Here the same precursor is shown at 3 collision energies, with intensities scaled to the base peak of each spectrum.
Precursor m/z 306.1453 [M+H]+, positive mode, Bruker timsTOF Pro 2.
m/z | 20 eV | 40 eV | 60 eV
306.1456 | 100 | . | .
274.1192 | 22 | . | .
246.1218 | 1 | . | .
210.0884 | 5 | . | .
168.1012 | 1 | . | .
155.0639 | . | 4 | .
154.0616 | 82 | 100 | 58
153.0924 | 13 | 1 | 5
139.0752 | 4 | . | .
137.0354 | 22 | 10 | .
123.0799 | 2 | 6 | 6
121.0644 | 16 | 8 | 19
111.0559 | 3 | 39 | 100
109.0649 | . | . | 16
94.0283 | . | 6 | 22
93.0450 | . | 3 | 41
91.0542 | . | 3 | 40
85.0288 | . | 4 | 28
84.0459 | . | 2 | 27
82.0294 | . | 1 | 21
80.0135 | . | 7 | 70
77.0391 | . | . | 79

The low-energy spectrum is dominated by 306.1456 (C15H20N3O4+), the high-energy spectrum by 111.0559 (C5H7N2O+).
1. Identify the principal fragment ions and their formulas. 274.1192 C14H16N3O3+, 154.0616 C6H8N3O2+, 153.0924 C9H13O2+, 137.0354 C6H5N2O2+, 121.0644 C8H9O+, 111.0559 C5H7N2O+, 109.0649 C7H9O+, 94.0283 C5H4NO+
2. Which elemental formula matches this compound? C15H19N3O4
3. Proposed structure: CCc1ccc(C(COC)NC(=O)c2ccc(=O)n(C)n2)o1
4. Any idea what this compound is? N-[1-(5-ethylfuran-2-yl)-2-methoxyethyl]-1-methyl-6-oxo-1,6-dihydropyridazine-3-carboxamide
